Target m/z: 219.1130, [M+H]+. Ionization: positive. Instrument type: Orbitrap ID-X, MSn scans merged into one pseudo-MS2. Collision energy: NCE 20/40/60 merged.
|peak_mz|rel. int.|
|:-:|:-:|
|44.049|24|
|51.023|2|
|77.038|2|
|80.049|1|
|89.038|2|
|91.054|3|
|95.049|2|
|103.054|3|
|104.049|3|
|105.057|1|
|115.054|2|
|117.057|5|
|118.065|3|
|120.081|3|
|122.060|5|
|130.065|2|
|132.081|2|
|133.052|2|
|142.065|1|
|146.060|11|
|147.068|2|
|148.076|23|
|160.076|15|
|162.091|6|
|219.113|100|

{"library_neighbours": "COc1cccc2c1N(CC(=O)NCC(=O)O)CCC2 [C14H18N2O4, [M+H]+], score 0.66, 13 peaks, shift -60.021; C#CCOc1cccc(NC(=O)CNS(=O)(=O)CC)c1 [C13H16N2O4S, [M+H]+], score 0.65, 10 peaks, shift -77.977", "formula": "C12H14N2O2", "class": "Alkaloids and derivatives > Lupin alkaloids", "smiles": "O=CN1CC2CC(C1)c1cccc(=O)n1C2", "name": "N-Formylcytisine"}
